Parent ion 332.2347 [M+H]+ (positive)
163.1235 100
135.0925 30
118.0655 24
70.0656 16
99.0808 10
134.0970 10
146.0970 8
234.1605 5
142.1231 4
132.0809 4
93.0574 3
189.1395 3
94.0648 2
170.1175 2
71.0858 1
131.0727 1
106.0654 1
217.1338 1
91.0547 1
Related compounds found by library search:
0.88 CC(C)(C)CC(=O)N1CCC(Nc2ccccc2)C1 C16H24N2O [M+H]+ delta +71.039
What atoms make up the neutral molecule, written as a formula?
C19H29N3O2
Parent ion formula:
C19H30N3O2+
Which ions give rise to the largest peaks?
234.1605 C13H20N3O+; 163.1235 C10H15N2+; 146.0970 C10H12N+; 135.0925 C8H11N2+; 134.0970 C9H12N+; 118.0655 C8H8N+; 99.0808 C6H11O+; 70.0656 C4H8N+
Key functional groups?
amide; aniline nitrogen; benzene ring; pyrrolidine
Assigned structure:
CC(NC(=O)CC(C)(C)C)C(=O)N1CCC(Nc2ccccc2)C1
Instrument:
Bruker timsTOF Pro 2
CE:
40 eV
